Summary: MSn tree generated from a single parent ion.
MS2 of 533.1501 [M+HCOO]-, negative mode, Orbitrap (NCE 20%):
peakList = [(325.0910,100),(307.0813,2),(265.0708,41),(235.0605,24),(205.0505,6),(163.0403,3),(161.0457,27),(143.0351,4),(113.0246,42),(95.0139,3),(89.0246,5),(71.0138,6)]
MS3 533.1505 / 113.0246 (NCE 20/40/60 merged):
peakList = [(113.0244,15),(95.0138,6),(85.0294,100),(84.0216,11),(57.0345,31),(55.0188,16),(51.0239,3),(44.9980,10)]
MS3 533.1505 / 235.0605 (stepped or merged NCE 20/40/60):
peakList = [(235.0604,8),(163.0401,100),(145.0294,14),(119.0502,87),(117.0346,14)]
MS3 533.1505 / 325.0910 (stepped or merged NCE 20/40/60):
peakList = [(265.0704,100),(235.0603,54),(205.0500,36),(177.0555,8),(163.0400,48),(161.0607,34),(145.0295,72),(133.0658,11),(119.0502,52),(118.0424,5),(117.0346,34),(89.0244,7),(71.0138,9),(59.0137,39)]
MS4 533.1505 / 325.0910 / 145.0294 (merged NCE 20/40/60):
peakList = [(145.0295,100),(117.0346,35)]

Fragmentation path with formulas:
C22H29O15-, minus C17H24O12 gives C5H5O3-
C22H29O15-, minus C10H18O10 gives C12H11O5-
C22H29O15-, minus C7H12O7 gives C15H17O8-, minus C6H12O6 gives C9H5O2-
Question: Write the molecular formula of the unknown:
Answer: C21H28O13
Question: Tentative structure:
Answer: O=C(C=Cc1ccc(O)cc1)OCC1OC(O)C(OC2OC(CO)C(O)C(O)C2O)C(O)C1O
